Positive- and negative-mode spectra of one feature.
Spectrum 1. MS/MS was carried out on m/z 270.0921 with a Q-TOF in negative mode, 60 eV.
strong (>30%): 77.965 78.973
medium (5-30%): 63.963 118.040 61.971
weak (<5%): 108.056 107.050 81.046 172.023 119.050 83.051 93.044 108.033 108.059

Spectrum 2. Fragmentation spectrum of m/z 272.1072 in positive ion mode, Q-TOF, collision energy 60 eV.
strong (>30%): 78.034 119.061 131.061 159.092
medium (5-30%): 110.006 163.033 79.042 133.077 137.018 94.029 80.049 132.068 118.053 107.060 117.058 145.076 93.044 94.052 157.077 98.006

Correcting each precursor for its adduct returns 271.0994 from 270.0921 as [M-H]-; 271.0999 from 272.1072 as [M+H]+.
Formula: C11H17N3O3S
Fragments: from the [M-H]- precursor, 78.973 HNO2S-, 77.965 NO2S-, 63.963 O2S-, 61.971 NOS-
Smiles: c1(S(N)(=O)=O)cccnc1N1CCCC(CO)C1
Name: 2-[3-(hydroxymethyl)piperidin-1-yl]pyridine-3-sulfonamide
